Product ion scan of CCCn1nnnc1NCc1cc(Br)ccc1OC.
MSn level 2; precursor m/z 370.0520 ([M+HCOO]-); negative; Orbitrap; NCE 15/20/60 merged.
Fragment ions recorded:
# abundant, 30-100%
42.009 44.998 324.047
